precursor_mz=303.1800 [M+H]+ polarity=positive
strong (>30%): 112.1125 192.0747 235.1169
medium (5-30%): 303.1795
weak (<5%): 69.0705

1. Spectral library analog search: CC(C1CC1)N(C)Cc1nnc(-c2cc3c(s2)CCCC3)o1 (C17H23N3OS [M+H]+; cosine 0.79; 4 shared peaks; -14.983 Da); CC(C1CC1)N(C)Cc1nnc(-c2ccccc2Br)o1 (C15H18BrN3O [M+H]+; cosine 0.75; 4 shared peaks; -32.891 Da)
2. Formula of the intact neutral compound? C14H21F3N4
3. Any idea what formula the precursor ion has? C14H22F3N4+
4. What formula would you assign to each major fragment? 235.1169 C9H14F3N4+; 192.0747 C7H9F3N3+; 112.1125 C7H14N+; 69.0705 C5H9+
5. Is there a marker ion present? 69.0705 = prenyl cation
6. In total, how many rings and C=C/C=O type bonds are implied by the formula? 5
7. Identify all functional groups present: tertiary amine; trifluoromethyl; prenyl
8. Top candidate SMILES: CC(C)=CCN(C)Cc1nnc2n1CCCC2C(F)(F)F
9. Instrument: Bruker timsTOF Pro 2
10. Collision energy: 20 eV
11. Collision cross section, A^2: 166.9
